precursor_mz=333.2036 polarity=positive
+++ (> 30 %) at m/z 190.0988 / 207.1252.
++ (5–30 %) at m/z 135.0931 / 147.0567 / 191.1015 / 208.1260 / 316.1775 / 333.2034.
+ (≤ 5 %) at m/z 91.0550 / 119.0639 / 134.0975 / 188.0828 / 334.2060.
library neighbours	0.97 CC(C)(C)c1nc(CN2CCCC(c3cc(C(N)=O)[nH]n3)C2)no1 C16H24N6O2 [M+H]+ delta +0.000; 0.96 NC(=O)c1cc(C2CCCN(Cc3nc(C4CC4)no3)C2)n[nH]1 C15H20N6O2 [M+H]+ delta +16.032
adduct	[M+H]+
neutral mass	332.1961
candidate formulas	C16H24N6O2 (+0.8 ppm), C16H32N2OS2 (+2.2 ppm), C15H28N2O6 (+4.8 ppm); 25 CHNOPSFCl formulas within 10 ppm
formula	C16H24N6O2
precursor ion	C16H25N6O2+
smiles	CCCCc1nc(CN2CCCC(c3cc(C(N)=O)[nH]n3)C2)no1
instrument	Bruker timsTOF Pro 2
collision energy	20/40/60 eV combined
ccs	190.3
